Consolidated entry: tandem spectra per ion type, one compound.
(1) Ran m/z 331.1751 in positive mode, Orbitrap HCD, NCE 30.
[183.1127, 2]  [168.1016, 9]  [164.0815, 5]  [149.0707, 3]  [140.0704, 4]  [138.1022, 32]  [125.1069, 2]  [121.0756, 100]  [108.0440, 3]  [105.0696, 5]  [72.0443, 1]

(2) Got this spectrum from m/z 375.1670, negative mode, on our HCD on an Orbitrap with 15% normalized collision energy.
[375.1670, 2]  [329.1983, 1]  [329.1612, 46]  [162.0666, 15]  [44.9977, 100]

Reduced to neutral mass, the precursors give 330.1678 from 331.1751 as [M+H]+; 330.1688 from 375.1670 as [M+HCOO]-.
1. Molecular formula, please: C17H22N4O3
2. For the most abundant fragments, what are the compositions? from the [M+H]+ precursor, 168.1016 C9H14NO2+; 164.0815 C8H10N3O+; 138.1022 C7H12N3+; 121.0756 C7H9N2+; 105.0696 C8H9+
3. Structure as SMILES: CCOc1ccc(NC(=O)NC2CCc3[nH]ncc3C2)cc1OC
